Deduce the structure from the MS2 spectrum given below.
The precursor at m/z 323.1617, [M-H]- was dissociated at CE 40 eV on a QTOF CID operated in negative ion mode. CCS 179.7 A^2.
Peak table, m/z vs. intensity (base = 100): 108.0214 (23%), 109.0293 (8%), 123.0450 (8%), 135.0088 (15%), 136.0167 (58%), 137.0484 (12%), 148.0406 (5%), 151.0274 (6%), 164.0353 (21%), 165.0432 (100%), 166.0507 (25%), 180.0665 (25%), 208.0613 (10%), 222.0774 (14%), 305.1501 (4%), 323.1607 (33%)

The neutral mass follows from [M-H]- as 323.1617 + 1.0073 = 324.1690 Da.
Tolerance 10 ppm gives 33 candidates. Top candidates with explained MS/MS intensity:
C16H24N2O5 +1.4 ppm, 95%
C10H25N6O4P +4.6 ppm, 70%
C12H20N8O3 +9.7 ppm, 87%
Note: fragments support C16H24N2O5 best. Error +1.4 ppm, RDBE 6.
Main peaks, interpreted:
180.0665 C9H10NO3-, loss of C7H13NO2
166.0507 C8H8NO3-, loss of C8H15NO2
165.0432 C8H7NO3-, loss of C8H16NO2
164.0353 C8H6NO3-, loss of C8H17NO2
136.0167 C7H4O3-, loss of C9H19N2O2
135.0088 C7H3O3-, loss of C9H20N2O2
108.0214 C6H4O2-, loss of C10H19N2O3
Proposed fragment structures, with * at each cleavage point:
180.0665 *CNC(=O)c1ccc(OC)cc1O
166.0507 *NC(=O)c1ccc(OC)cc1O
165.0432 *NC(=O)c1ccc(OC)cc1O
164.0353 *NC(=O)c1ccc(OC)cc1O
Correct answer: c1(C(=O)NCC(C)(O)CN2CCOCC2)ccc(OC)cc1O with formula C16H24N2O5
